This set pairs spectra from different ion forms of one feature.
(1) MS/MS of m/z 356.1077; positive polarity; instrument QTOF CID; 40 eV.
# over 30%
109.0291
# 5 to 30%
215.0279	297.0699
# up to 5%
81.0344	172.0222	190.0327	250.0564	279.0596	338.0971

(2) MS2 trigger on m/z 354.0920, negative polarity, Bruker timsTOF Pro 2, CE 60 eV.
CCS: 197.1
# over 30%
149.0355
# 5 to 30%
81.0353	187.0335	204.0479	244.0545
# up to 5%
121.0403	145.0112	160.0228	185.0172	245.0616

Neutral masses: 355.1004 from 356.1077 as [M+H]+; 355.0993 from 354.0920 as [M-H]-.
Give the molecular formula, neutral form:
C18H17N3O3S
Fragment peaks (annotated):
from the [M+H]+ precursor, 297.0699 C16H13N2O2S+; 215.0279 C11H7N2OS+; 109.0291 C6H5O2+
Name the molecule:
N-{4-[4-(acetamidomethyl)phenyl]-1,3-thiazol-2-yl}-3-methylfuran-2-carboxamide
Report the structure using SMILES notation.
c1cc(-c2csc(NC(=O)c3occc3C)n2)ccc1CNC(C)=O
